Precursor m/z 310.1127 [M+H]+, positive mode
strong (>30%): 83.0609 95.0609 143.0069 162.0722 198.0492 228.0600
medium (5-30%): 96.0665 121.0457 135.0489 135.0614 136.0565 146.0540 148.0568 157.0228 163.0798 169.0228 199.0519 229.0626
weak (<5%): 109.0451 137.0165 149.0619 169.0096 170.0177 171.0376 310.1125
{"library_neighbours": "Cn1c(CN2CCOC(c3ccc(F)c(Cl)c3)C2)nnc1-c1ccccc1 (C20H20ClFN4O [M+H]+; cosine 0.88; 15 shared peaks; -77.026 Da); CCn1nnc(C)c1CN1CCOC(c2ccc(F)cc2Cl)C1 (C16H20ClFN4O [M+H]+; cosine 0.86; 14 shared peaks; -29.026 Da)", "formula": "C15H17ClFN3O", "fragments": "228.0600 C11H12ClFNO+; 198.0492 C10H10ClFN+; 163.0798 C10H10FN+; 162.0722 C10H9FN+; 157.0228 C8H7ClF+; 143.0069 C7H5ClF+; 95.0609 C5H7N2+; 83.0609 C4H7N2+", "smiles": "Fc1ccc(C2CN(Cc3cncn3C)CCO2)c(Cl)c1", "name": "2-(2-chloro-4-fluorophenyl)-4-[(1-methyl-1H-imidazol-5-yl)methyl]morpholine", "instrument": "Bruker timsTOF Pro 2", "collision_energy": "40 eV", "ccs": "173.1"}
